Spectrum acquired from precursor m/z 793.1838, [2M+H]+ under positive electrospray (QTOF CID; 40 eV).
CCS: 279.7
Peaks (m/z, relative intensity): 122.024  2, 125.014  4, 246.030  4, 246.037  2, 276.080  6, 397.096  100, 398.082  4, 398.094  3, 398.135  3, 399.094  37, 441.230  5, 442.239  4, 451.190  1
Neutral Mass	396.0877
Formula	C21H17ClN2O4
Smiles	O=C(Nc1cccc2c1OCCO2)c1ccc(=O)n(Cc2ccccc2Cl)c1
Name	1-[(2-chlorophenyl)methyl]-N-(2,3-dihydro-1,4-benzodioxin-5-yl)-6-oxo-1,6-dihydropyridine-3-carboxamide
